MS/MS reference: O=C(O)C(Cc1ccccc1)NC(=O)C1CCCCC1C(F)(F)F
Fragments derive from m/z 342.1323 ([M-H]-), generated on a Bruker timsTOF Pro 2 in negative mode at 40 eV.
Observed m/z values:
<mz>91.0554 103.0556 106.0662 133.0527 134.0610 146.0608 147.0465 154.0675 160.0751 164.0712 166.0674 210.0926 228.1398 236.1080 238.1247 322.1270</mz>
<relInt>15 15 14 3 100 3 39 32 3 51 6 3 4 7 33 3</relInt>
<ion>"C7H7-" "C8H7-" "C7H8N-" "" "C8H8NO-" "C9H8NO-" "" "C8H9FNO-" "C10H10NO-" "C9H10NO2-" "" "C14H12NO-" "C15H18NO-" "C16H14NO-" "" "C17H18F2NO3-"</ion>
CCS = 176.8
